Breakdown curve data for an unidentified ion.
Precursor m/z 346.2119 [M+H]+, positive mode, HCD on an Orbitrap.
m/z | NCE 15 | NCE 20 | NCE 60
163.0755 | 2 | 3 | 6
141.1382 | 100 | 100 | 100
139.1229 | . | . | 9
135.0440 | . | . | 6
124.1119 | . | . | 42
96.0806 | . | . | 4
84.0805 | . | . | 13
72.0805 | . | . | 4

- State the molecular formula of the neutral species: C19H27N3O3
- Inferred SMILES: CC1CN2CCCC2CN1C(=O)NCc1ccc2c(c1)OCCCO2
